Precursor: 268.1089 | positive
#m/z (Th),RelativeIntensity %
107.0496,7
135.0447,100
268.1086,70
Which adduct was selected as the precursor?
[M+H]+
What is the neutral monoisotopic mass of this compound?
267.1008
Formula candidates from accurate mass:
C12H14FN3O3 (-1.1 ppm), C15H13N3O2 (+3.2 ppm), C7H14F5N3O2 (+3.8 ppm), C10H14ClN7 (+6.4 ppm); 19 CHNOPSFCl formulas within 10 ppm
What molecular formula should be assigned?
C15H13N3O2
In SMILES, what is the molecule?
COc1cccc(-c2nc(-c3ncccc3C)no2)c1
Which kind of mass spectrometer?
Bruker timsTOF Pro 2
Collision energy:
20 eV
Collision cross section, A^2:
162.3
